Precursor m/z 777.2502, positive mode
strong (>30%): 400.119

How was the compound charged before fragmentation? [2M+Na]+. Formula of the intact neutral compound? C19H23NO5S. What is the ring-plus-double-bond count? 9. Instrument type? Bruker timsTOF Pro 2. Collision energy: stepped 20/40/60 eV. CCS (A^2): 280.8.
